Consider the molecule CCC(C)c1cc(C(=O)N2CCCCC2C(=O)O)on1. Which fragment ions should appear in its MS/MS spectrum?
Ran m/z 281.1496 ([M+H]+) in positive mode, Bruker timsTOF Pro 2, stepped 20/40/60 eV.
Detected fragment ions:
• 68.014/2 "C3H2NO+"
• 84.081/11 "C5H10N+"
• 124.077/2 "C7H10NO+"
• 152.072/4 "C8H10NO2+"
• 179.082/7 "C9H11N2O2+"
• 235.145/100 "C13H19N2O2+"
• 281.150/3 "C14H21N2O4+"
CCS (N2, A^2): 168.2
